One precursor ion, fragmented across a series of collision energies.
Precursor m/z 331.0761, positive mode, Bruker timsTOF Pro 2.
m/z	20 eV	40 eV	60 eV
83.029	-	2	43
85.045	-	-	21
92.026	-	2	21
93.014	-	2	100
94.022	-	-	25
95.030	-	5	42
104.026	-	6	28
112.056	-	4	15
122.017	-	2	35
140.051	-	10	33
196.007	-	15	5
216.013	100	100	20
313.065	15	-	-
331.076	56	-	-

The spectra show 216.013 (C8H7FNO3S+) as the strongest signal at low energy, with 93.014 (C6H2F+) taking its place at high energy.
adduct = [M+H]+
formula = C13H15FN2O5S
smiles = CNS(=O)(=O)c1cc(C(=O)N2CCC(C(=O)O)C2)ccc1F
